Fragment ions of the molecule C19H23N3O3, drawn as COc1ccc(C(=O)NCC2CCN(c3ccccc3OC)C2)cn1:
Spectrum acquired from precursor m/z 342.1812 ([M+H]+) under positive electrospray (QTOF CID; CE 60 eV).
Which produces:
|Peak|mass/charge|INTENSITY (%)|label|
|:---|:---|:---|:---|
|1|174.0920|6|C11H12NO+|
|2|172.0770|6|C11H10NO+|
|3|161.0843|2|C10H11NO+|
|4|160.0761|6|C10H10NO+|
|5|146.0611|3|C9H8NO+|
|6|136.0768|3|C8H10NO+|
|7|136.0403|100|C7H6NO2+|
|8|134.0609|4|C8H8NO+|
|9|133.0532|4|C8H7NO+|
|10|130.0655|2|C9H8N+|
|11|121.0529|19|C7H7NO+|
|12|120.0455|28|C7H6NO+|
|13|108.0454|45|C6H6NO+|
|14|95.0139|47||
|15|93.0587|2|C6H7N+|
|16|93.0222|21|C5H3NO+|
|17|81.0344|3|C5H5O+|
|18|80.0506|10|C5H6N+|
|19|79.0188|3|C5H3O+|
|20|77.0398|3|C6H5+|
